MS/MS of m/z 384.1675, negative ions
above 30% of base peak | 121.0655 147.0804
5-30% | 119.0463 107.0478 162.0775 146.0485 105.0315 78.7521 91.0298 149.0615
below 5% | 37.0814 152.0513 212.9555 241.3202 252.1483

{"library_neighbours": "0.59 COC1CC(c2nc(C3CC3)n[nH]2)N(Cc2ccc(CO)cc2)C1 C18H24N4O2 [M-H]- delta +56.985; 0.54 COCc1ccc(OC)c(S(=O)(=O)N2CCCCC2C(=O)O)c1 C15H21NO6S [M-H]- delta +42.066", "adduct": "[M+HCOO]-", "formula": "C18H21N5O2", "smiles": "Cn1cc2c(NCC(C)(C)c3ccc4c(c3)OCCO4)ncnc2n1", "name": "N-[2-(2,3-dihydro-1,4-benzodioxin-6-yl)-2-methylpropyl]-2-methyl-2H-pyrazolo[3,4-d]pyrimidin-4-amine", "instrument": "Bruker timsTOF Pro 2", "collision_energy": "60 eV", "ccs": "262.8"}
